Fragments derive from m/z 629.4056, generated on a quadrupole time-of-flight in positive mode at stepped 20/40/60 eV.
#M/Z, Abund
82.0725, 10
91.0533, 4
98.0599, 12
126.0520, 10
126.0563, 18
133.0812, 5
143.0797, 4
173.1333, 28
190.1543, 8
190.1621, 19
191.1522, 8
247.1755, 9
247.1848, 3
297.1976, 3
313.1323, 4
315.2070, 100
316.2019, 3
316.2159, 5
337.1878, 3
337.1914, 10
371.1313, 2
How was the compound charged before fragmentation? [2M+H]+. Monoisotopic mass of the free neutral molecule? 314.1994. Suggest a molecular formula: C19H26N2O2. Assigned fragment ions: 315.2070 C19H27N2O2+; 173.1333 C13H17+; 126.0563 C6H8NO2+; 98.0599 C5H8NO+; 91.0533 C7H7+. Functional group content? amide, benzene ring. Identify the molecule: N-(2-benzylcyclohexyl)-2-(cyclopropylformamido)acetamide. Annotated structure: O=C(CNC(=O)C1CC1)NC1CCCCC1Cc1ccccc1.
